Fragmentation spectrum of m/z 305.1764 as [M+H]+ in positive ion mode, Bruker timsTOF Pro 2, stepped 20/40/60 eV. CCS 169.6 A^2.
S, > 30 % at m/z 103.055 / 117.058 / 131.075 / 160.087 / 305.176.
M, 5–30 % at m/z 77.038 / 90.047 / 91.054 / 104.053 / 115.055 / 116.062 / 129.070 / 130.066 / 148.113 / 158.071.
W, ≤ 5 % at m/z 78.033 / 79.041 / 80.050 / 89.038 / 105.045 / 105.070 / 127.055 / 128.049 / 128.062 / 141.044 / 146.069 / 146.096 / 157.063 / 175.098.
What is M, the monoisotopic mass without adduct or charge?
304.1688
Note: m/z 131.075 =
C9H9N+
If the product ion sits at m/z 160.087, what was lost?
C10H11N
Best-fit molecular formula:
C19H20N4
Determine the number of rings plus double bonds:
12
Functional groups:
secondary amine; benzene ring; pyridine; pyrazole
Report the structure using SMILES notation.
c1ccc(C2(CNCc3c[nH]nc3-c3cccnc3)CC2)cc1
Proposed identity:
[(1-phenylcyclopropyl)methyl]({[3-(pyridin-3-yl)-1H-pyrazol-4-yl]methyl})amine
